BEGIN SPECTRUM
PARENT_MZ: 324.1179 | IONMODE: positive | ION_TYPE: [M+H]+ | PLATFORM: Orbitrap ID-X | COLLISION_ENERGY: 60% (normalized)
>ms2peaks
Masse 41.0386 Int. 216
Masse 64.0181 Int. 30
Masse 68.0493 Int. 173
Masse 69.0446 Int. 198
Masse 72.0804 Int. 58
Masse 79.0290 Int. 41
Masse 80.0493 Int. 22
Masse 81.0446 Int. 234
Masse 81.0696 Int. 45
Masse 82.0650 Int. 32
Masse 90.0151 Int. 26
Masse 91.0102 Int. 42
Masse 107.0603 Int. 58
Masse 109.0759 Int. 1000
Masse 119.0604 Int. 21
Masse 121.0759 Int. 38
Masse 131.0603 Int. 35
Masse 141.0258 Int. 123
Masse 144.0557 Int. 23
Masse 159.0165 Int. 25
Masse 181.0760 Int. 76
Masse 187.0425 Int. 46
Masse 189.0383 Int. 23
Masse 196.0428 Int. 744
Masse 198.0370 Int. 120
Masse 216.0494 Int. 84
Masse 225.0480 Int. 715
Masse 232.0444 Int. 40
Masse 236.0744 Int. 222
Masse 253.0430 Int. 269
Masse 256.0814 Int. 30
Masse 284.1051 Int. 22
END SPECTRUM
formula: C13H12F3N7
smiles: FC(F)(F)c1nnc2ccc(N3CC(Cn4ccnc4)C3)nn12
